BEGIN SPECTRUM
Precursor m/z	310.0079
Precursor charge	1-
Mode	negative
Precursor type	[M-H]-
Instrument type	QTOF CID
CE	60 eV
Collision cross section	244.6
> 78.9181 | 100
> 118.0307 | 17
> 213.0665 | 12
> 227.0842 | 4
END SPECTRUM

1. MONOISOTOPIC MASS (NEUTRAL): 311.0157
2. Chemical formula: C13H14BrNO3
3. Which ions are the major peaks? 118.0307 C7H4NO-, 78.9181 Br-
4. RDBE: 7
5. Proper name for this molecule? 2-{[1-(4-bromophenyl)cyclopropyl]carbamoyl}-2-methylacetic acid
6. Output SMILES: CC(C(=O)O)C(=O)NC1(c2ccc(Br)cc2)CC1
